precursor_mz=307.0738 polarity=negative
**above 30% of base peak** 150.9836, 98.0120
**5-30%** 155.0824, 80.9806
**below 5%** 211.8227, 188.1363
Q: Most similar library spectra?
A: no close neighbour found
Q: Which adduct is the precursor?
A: [M-H]-
Q: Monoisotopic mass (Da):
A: 308.0806
Q: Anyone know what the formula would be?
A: C12H15F3N2O2S
Q: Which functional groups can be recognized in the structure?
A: amide; thiophene; trifluoromethyl
Q: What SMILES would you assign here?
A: CC(C)(C)C(NC(=O)c1cscc1C(F)(F)F)C(N)=O
Q: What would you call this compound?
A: (2S)-3,3-dimethyl-2-{[4-(trifluoromethyl)thiophen-3-yl]formamido}butanamide
Q: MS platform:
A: Bruker timsTOF Pro 2
Q: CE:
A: 40 eV
Q: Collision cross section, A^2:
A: 172.1
